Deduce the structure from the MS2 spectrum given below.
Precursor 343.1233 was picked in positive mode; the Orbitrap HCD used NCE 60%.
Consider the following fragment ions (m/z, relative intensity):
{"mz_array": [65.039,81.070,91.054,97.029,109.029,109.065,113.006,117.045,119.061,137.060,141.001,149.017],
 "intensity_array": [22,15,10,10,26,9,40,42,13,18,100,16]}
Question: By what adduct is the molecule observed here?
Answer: [M+H]+
Question: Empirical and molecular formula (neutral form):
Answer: C17H18N4O2S
Question: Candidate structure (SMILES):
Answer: CCOc1ccc(OCCSc2nnnn2-c2ccccc2)cc1
